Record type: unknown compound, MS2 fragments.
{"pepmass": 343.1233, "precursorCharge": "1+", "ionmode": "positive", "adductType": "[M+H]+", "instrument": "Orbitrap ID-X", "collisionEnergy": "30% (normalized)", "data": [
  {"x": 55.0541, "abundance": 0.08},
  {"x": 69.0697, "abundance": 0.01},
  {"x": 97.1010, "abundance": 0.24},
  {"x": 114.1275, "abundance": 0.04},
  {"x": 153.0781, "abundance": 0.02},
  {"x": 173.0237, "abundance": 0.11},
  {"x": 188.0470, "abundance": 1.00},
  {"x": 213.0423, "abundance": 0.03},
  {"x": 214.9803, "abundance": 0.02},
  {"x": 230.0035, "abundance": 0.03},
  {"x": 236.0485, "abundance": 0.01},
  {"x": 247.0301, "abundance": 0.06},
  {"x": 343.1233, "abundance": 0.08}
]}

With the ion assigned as [M+H]+, the free molecule has mass 343.1233 - 1.0073 = 342.1160.
Candidate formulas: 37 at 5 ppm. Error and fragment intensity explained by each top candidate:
C15H23N2O3PS -2.0 ppm, 99%
C16H23ClN2O2S -2.5 ppm, 99%
C16H20ClFN2O3 +4.0 ppm, 94%
Coverage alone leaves C16H23ClN2O2S and C15H23N2O3PS tied. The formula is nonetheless C16H23ClN2O2S (-2.5 ppm, RDBE 6).
My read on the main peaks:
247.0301 C9H12ClN2O2S+, loss of C7H12
230.0035 C9H9ClNO2S+, loss of C7H15N
188.0470 C8H11ClNO2+, loss of C8H13NS
173.0237 C7H8ClNO2+, loss of C9H16NS
114.1275 C7H16N+, loss of C9H8ClNO2S
97.1010 C7H13+, loss of C9H11ClN2O2S
55.0541 C4H7+, loss of C12H17ClN2O2S
Each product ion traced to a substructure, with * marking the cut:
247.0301 *NC(=S)Nc1cc(OC)c(Cl)cc1OC
230.0035 *C(=S)Nc1cc(OC)c(Cl)cc1OC
188.0470 *Nc1cc(OC)c(Cl)cc1OC
114.1275 *NC1CCCCCC1
Identified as COc1cc(NC(=S)NC2CCCCCC2)c(OC)cc1Cl (molecular formula C16H23ClN2O2S).
Exact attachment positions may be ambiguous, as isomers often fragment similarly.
